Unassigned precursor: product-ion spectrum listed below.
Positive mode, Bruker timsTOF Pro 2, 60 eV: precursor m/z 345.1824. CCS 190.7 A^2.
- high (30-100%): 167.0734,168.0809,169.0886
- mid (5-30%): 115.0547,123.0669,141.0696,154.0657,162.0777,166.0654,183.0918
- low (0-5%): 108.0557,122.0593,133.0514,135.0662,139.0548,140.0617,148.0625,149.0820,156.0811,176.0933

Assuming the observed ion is [M+H]+, M is 345.1824 - 1.0073 = 344.1751 Da.
There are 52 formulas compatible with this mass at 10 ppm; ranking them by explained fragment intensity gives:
C20H20N6 +0.5 ppm, 100%
C17H21FN6O -2.8 ppm, 100%
C19H25ClN4 -4.8 ppm, 96%
C19H24N2O4 +4.4 ppm, 93%
C9H28N8O2S2 -7.4 ppm, 86%
Tie-break: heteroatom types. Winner C20H20N6 (+0.5 ppm, RDBE 14); runner-up C17H21FN6O needs more element kinds.
Proposed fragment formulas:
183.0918 C12H11N2+, loss of C8H10N4
169.0886 C12H11N+, loss of C8H10N5
168.0809 C12H10N+, loss of C8H11N5
167.0734 C12H9N+, loss of C8H12N5
162.0777 C7H8N5+, loss of C13H13N
154.0657 C11H8N+, loss of C9H13N5
115.0547 C9H7+, loss of C11H14N6
Fragments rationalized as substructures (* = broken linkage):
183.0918 *N(*)Cc1cccc(-c2ccncc2)c1
169.0886 *Cc1cccc(-c2ccncc2)c1
168.0809 *Cc1cccc(-c2ccncc2)c1
167.0734 *Cc1cccc(-c2ccncc2)c1
Annotation: CCN(Cc1cccc(-c2ccncc2)c1)c1ncnc2c1ncn2C, C20H20N6
